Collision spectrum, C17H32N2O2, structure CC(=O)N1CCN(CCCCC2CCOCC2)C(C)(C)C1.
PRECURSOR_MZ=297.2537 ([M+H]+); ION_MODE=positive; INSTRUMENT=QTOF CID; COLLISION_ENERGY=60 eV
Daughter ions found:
[67.0549, 2] (C5H7+),[69.0706, 4] (C5H9+),[70.0658, 7] (C4H8N+),[71.0863, 5] (C5H11+),[72.0813, 4] (C4H10N+),[77.0392, 2] (C6H5+),[79.0545, 14] (C6H7+),[81.0706, 27] (C6H9+),[82.0655, 2] (C5H8N+),[83.0733, 6] (C5H9N+),[86.0606, 21] (C4H8NO+),[96.0815, 11] (C6H10N+),[98.0969, 100] (C6H12N+),[140.1076, 90] (C8H14NO+),[184.1689, 2] (C11H22NO+),[226.1809, 2] (C13H24NO2+)
